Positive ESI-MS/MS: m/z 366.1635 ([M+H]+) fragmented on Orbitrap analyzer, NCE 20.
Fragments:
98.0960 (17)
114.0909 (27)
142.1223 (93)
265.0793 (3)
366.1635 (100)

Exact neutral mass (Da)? 365.1562. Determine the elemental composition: C21H23N3OS. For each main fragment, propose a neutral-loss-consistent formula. 142.1223 C8H16NO+, 114.0909 C6H12NO+, 98.0960 C6H12N+. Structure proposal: N#Cc1ccc2c(c1)N(CCCN1CCC(O)CC1)c1ccccc1S2. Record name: periciazine.
